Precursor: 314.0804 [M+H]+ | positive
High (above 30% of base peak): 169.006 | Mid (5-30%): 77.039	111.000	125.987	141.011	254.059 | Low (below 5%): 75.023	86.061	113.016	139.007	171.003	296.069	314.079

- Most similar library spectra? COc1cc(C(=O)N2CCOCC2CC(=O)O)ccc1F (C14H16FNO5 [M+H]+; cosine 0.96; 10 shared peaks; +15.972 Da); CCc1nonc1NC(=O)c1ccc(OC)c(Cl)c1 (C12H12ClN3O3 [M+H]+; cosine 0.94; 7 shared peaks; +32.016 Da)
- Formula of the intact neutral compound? C14H16ClNO5
- Output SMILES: COc1cc(C(=O)N2CCOCC2CC(=O)O)ccc1Cl
- Instrument: Bruker timsTOF Pro 2
- CE: 20/40/60 eV combined
- Collision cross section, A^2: 170.2
